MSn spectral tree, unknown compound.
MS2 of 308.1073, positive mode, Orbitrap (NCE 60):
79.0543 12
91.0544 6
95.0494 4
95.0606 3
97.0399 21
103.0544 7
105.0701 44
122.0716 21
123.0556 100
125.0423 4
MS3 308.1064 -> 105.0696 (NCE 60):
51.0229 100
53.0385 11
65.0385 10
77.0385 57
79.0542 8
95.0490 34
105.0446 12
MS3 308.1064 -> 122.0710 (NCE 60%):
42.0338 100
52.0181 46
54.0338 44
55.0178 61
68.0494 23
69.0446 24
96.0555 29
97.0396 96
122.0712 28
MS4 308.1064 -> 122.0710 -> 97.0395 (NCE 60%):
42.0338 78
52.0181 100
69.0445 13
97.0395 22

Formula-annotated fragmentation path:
C14H18N3O3S+ -(C6H9N3O3S)-> C8H9+
C14H18N3O3S+ -(C8H10O3S)-> C6H8N3+
ADDUCT	[M+H]+
FORMULA	C14H17N3O3S
SMILES	Cc1ccc(C)c(S(=O)(=O)NCCn2ncccc2=O)c1
